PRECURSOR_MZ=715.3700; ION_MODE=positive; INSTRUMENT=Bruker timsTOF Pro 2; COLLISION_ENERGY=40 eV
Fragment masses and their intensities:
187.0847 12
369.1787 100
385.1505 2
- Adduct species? [2M+Na]+
- Which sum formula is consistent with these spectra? C19H26N2O4
- What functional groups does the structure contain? carboxylic acid; amide; benzene ring
- Annotated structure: C(C)(=O)Nc1cc(NC(=O)CC2(C(=O)O)CCCCCC2)ccc1C
